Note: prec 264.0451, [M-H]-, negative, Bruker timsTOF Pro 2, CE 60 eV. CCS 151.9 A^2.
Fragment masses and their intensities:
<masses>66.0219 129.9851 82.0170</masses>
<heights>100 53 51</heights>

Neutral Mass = 265.0521
Formula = C11H11N3O3S
Fragments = 129.9851 C3H2N2O2S-; 66.0219 C3H2N2-
Smiles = c1ccc2c(c1)N(S(=O)(=O)c1cn[nH]c1)CCO2
